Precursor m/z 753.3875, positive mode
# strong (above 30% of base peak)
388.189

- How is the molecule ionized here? [2M+Na]+
- What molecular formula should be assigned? C23H27NO3
- Rings/DBs: 11
- Instrument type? Bruker timsTOF Pro 2
- Collision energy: 40 eV
- CCS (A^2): 285.8
